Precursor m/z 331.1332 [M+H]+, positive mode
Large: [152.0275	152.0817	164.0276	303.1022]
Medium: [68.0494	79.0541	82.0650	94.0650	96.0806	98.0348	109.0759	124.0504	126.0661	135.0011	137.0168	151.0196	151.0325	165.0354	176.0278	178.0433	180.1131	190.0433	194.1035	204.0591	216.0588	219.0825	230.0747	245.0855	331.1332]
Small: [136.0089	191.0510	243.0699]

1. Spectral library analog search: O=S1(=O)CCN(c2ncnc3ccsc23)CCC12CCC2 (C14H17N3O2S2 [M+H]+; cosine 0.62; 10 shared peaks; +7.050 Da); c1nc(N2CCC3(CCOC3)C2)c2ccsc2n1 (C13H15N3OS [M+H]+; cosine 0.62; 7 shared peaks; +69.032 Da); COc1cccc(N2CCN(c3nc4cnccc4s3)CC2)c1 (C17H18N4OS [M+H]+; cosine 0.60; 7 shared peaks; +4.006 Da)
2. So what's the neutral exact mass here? 330.1263
3. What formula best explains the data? C15H18N6OS
4. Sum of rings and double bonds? 10
5. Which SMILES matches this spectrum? CCn1c(C2CCN(c3ncnc4ccsc34)CC2)n[nH]c1=O
6. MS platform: Orbitrap ID-X
7. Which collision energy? NCE 60%
